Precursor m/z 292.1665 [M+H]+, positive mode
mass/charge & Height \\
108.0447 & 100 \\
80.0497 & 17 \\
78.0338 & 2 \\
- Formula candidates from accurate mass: C15H21N3O3 (+3.2 ppm), C13H23F2N3S (+3.9 ppm), C13H18FN7 (-5.3 ppm), C9H22N7O2P (+6.7 ppm); 15 CHNOPSFCl formulas within 10 ppm
- Molecular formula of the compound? C15H21N3O3
- Major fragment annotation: 108.0447 C6H6NO+; 80.0497 C5H6N+
- Which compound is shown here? (3aS,6aS)-N,N-dimethyl-4-(1-methyl-1H-pyrrole-2-carbonyl)-hexahydro-2H-furo[3,2-b]pyrrole-5-carboxamide
- Elucidated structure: C1COC2CC(C(=O)N(C)C)N(C(=O)c3cccn3C)C12
- Instrument: Bruker timsTOF Pro 2
- Energy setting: 60 eV
- CCS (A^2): 162.8
